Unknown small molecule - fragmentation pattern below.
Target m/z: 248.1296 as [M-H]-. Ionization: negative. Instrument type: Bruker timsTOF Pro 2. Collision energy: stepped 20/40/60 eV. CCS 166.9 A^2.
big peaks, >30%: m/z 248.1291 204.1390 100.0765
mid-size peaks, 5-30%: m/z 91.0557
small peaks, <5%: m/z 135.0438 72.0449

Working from [M-H]-: M = 248.1296 + 1.0073 = 249.1369 Da.
Note: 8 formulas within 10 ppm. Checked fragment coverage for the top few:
C14H19NO3 +1.5 ppm, 100%
C11H20FNO4 -3.1 ppm, 89%
C8H20N5O2P +5.7 ppm, 100%
C7H16FN7O2 +7.7 ppm, 100%
C12H16FN5 -8.4 ppm, 75%
Candidate C14H19NO3 preferred (+1.5 ppm, RDBE 6); candidates such as C8H20N5O2P achieve the same coverage only with more heteroatom kinds.
Main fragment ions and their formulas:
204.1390 C13H18NO-, loss of carbon dioxide (CO2)
100.0765 C5H10NO-, loss of C9H8O2
91.0557 C7H7-, loss of C7H11NO3
72.0449 C3H6NO-, loss of C11H12O2
Substructures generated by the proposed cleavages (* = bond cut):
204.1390 *c1cccc(CCNC(=O)C(C)CC)c1
100.0765 *NC(=O)C(C)CC
91.0557 *Cc1cccc(*)c1
Compound: 3-[2-(2-methylbutanamido)ethyl]benzoic acid. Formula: C14H19NO3. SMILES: CCC(C)C(=O)NCCc1cccc(C(=O)O)c1.
